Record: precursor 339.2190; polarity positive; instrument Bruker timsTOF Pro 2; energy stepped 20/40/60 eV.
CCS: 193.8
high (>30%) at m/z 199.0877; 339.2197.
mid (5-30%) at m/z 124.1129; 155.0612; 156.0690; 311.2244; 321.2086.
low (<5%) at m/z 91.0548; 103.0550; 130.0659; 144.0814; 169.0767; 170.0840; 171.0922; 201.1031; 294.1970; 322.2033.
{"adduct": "[M+H]+", "formula": "C20H26N4O", "smiles": "Cc1ccc(-n2nc(C(=O)NC3CC3C3CCNCC3)cc2C)cc1", "name": "5-methyl-1-(4-methylphenyl)-N-[(1R,2S)-2-(piperidin-4-yl)cyclopropyl]-1H-pyrazole-3-carboxamide"}
